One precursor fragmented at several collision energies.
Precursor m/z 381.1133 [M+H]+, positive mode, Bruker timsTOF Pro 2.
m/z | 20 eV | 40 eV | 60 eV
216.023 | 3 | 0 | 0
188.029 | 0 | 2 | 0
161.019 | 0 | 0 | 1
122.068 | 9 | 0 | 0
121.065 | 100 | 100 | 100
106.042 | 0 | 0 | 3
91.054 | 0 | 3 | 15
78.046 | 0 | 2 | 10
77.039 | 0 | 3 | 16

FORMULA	C18H16N6O2S
SMILES	COc1ccc(CNC(=O)CSc2nc3ccccc3c3nnnn23)cc1
